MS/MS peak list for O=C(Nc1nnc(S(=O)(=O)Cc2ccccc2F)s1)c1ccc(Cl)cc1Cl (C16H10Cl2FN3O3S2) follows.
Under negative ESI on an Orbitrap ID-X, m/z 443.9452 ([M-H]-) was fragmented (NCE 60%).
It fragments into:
63.9620 6 O2S-
109.0455 4 C7H6F-
144.9614 6 C6H3Cl2-
212.9627 100
